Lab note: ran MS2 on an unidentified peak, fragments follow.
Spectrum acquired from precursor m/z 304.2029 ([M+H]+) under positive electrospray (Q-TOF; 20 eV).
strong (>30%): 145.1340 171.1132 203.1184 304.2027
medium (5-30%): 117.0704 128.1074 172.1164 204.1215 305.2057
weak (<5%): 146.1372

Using [M+H]+, the arithmetic 304.2029 - 1.0073 gives 303.1956 Da for M.
Formula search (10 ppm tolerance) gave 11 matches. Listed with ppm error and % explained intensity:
C14H26FN3O3 -0.6 ppm, 51%
C17H25N3O2 +3.1 ppm, 86%
C12H26ClN7 +5.9 ppm, 31%
C14H29N3O2S -8.0 ppm, 54%
C10H22FN9O +8.2 ppm, 49%
Of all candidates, C17H25N3O2 explains the product ions best (+3.1 ppm, RDBE 7).
Candidate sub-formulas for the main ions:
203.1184 C12H15N2O+, loss of C5H11NO
171.1132 C8H15N2O2+, loss of C9H11N
145.1340 C7H17N2O+, loss of C10H9NO
128.1074 C7H14NO+, loss of C10H12N2O
117.0704 C9H9+, loss of C8H17N3O2
Assigned: 3-({bicyclo[4.2.0]octa-1,3,5-trien-7-yl}methyl)-1-[2-(1,4-oxazepan-4-yl)ethyl]urea / C17H25N3O2 / O=C(NCCN1CCCOCC1)NCC1Cc2ccccc21
